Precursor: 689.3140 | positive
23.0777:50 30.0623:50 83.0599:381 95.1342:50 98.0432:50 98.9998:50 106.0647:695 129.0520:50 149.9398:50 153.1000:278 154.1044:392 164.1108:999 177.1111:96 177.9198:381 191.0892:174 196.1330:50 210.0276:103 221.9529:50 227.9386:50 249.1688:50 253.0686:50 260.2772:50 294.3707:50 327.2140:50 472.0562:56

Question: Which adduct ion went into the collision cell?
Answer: [2M+H]+
Question: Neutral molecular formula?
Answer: C19H21FN2O3
Question: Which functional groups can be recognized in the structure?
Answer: amide, methoxy, benzene ring, aryl fluoride
Question: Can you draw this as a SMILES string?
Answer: COc1cc(C(=O)NCc2ccc(NC(=O)C(C)C)cc2)ccc1F
Question: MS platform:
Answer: Bruker timsTOF Pro 2
Question: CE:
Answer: 60 eV
Question: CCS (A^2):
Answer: 241.1
